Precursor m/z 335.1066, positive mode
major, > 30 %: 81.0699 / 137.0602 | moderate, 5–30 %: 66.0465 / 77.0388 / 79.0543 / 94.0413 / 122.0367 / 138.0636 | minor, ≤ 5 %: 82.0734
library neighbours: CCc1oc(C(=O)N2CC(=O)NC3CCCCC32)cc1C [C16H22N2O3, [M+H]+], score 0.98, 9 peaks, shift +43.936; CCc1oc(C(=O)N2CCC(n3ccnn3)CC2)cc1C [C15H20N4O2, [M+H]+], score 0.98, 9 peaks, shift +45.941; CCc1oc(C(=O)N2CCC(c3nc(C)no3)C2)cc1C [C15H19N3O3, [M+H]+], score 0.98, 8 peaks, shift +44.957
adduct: [M+H]+
neutral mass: 334.0987
formula: C16H18N2O4S
groups: ester, amide, methoxy, furan, thiazole
smiles: O=C(OC)c1cnc(N(C(=O)c2cc(C)c(CC)o2)C2CC2)s1
instrument: Bruker timsTOF Pro 2
collision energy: 60 eV
ccs: 177.1
